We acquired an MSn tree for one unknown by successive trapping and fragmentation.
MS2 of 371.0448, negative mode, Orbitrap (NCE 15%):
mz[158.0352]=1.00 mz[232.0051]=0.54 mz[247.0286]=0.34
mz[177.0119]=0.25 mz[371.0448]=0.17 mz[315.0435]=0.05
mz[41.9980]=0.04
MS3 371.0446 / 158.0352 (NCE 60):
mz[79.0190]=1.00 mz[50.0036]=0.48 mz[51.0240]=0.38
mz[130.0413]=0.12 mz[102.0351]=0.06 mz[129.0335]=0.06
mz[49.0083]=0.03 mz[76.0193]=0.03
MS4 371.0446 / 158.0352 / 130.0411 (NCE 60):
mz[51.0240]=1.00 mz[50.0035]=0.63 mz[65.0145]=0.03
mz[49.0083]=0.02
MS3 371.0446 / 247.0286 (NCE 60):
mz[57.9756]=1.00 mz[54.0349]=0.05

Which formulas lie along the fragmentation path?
C16H11N4O5S-, minus C6H4O3 gives C10H7N4O2S-
{"adduct": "[M-H]-", "formula": "C16H12N4O5S", "name": "METHYL 5-({[2-(FURAN-2-YL)-4-OXO-4H,5H-PYRAZOLO[1,5-D][1,2,4]TRIAZIN-7-YL]SULFANYL}METHYL)FURAN-2-CARBOXYLATE", "smiles": "c1c(-c2ccco2)nn2c(SCc3ccc(C(=O)OC)o3)n[nH]c(=O)c12"}
